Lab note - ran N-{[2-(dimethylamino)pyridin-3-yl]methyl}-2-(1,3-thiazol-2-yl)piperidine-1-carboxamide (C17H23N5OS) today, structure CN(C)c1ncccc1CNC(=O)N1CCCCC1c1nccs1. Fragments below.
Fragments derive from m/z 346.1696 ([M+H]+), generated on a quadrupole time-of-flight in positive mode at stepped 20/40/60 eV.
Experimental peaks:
84.0813  0.15 C5H10N+
86.0064  0.05 C3H4NS+
92.0499  0.30 C6H6N+
123.0920  0.04 C7H11N2+
135.0922  0.98 C8H11N2+
169.0798  0.32 C8H13N2S+
178.0979  1.00 C9H12N3O+
195.0590  0.05 C9H11N2OS+
346.1700  0.04 C17H24N5OS+
CCS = 179.0
